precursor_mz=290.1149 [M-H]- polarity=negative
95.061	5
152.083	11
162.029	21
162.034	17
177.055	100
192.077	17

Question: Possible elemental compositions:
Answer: C14H17N3O4 (+0.9 ppm), C15H18FN3S (+5.6 ppm), C14H17F4NO (-8.4 ppm); 24 CHNOPSFCl formulas within 10 ppm
Question: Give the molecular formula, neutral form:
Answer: C14H17N3O4
Question: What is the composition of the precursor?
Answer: C14H16N3O4-
Question: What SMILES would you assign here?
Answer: c1(CN(C)C(=O)c2cn(C)nc2C)cc(C(=O)O)c(C)o1
Question: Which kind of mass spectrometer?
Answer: Bruker timsTOF Pro 2
Question: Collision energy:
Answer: 40 eV
Question: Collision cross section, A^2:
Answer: 180.5
